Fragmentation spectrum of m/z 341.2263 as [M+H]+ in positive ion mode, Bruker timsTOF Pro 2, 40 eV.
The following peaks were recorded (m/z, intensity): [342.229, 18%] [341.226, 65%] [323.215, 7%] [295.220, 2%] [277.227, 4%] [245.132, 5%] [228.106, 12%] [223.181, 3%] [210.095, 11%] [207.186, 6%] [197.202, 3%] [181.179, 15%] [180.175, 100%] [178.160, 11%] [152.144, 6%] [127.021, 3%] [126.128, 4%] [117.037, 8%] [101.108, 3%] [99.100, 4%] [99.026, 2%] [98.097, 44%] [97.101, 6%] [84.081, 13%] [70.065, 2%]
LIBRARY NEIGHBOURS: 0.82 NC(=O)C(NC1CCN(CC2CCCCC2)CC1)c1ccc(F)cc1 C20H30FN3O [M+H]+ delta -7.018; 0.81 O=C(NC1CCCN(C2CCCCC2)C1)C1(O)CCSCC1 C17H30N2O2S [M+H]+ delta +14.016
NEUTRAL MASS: 340.2184
FORMULA: C18H32N2O2S
FRAGMENTS: 228.106 C11H18NO2S+; 210.095 C11H16NOS+; 180.175 C12H22N+; 98.097 C6H12N+; 84.081 C5H10N+
RDBE: 4
SMILES: O=C(NC1CCN(CC2CCCCC2)CC1)C1(O)CCSCC1
NAME: N-[1-(cyclohexylmethyl)piperidin-4-yl]-4-hydroxythiane-4-carboxamide
